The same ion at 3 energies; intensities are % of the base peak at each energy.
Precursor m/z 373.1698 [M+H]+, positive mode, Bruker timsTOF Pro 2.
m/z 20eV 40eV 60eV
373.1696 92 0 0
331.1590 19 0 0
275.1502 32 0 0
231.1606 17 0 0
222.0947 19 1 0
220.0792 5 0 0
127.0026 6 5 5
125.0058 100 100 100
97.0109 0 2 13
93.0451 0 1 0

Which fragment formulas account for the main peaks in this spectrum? 331.1590 C17H23N4OS+; 275.1502 C14H19N4O2+; 231.1606 C13H19N4+; 222.0947 C12H16NOS+; 125.0058 C6H5OS+; 97.0109 C5H5S+. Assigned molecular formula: C19H24N4O2S. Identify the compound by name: N-[1-(3-methylthiophene-2-carbonyl)azepan-4-yl]-N-[(pyrimidin-5-yl)methyl]acetamide. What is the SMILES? CC(=O)N(Cc1cncnc1)C1CCCN(C(=O)c2sccc2C)CC1.
